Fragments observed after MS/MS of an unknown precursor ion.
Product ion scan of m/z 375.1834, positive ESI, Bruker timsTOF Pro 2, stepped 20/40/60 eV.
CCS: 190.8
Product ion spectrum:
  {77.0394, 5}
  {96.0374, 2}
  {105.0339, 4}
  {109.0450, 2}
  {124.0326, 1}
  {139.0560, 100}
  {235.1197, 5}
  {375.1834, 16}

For [M+H]+ the neutral molecule weighs 375.1834 - 1.0073 = 374.1761.
Of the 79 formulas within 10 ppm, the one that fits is C19H23FN4O3 (+1.9 ppm, RDBE 10).
Here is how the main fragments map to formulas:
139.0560 C8H8FO+, loss of C11H16N4O2
105.0339 C7H5O+, loss of C12H19FN4O2
Give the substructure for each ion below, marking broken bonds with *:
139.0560 *Cc1ccc(OC)c(F)c1
105.0339 *c1ccc(OC)c(*)c1
What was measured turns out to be COc1ccc(CN2CCN(C(=O)c3nc(C)c(C)[nH]c3=O)CC2)cc1F, i.e. C19H23FN4O3.
